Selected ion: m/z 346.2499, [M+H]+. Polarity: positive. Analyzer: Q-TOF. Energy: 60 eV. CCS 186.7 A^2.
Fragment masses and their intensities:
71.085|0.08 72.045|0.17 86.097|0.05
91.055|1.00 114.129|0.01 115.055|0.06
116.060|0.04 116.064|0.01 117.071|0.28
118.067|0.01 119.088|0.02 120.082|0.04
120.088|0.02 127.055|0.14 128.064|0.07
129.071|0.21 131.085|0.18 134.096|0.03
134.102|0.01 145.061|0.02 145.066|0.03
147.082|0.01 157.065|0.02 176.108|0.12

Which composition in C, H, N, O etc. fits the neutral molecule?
C20H31N3O2
Compound:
3-ethyl-1-{[(2R,3S)-1-methyl-5-oxo-2-phenylpyrrolidin-3-yl]methyl}-3-(pentan-3-yl)urea
Structural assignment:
CCC(CC)N(CC)C(=O)NCC1CC(=O)N(C)C1c1ccccc1
